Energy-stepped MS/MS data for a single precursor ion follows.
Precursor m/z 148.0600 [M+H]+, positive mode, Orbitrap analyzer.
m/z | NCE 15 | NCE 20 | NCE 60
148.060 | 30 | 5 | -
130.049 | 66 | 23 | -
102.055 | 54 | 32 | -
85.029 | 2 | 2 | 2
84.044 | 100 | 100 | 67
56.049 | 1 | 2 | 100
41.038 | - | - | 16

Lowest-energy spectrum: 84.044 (C4H6NO+) on top. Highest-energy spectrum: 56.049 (C3H6N+) on top.
{"formula": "C5H9NO4", "class": "Amino acids, peptides, and analogues", "np_class": "Amino acids and Peptides > Small peptides > Aminoacids", "smiles": "NC(CCC(=O)O)C(=O)O", "name": "L-glutamic acid"}
